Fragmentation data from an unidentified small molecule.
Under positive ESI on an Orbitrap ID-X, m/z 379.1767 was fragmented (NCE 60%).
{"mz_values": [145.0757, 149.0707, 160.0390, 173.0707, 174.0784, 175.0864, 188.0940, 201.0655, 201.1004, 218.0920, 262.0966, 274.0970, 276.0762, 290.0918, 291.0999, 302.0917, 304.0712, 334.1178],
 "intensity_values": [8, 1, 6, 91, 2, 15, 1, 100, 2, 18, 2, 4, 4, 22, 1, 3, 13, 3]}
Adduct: [M+H]+
Formula: C21H22N4O3
Name: Finerenone
Smiles: CCOc1ncc(C)c2c1C(c1ccc(C#N)cc1OC)C(C(N)=O)=C(C)N2
